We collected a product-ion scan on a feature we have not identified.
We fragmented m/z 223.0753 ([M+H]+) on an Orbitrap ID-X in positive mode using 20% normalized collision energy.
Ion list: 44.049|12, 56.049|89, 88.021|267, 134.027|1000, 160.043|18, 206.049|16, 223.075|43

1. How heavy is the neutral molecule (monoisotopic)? 222.0674
2. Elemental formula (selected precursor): C7H15N2O4S+
3. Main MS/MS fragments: 134.027 C4H8NO2S+; 88.021 C3H6NS+; 56.049 C3H6N+
4. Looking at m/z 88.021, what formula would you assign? C3H6NS+
5. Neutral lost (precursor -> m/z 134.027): C3H7NO2
6. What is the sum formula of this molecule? C7H14N2O4S
7. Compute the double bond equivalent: 2
8. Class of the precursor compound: Organic acids and derivatives > Carboxylic acids and derivatives > Amino acids, peptides, and analogues
9. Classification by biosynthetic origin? Amino acids and Peptides / Small peptides / Aminoacids
10. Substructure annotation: carboxylic acid, primary amine, thioether
11. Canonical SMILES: C(=O)(O)C(N)CCSCC(N)C(=O)O
12. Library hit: L-cystathionine
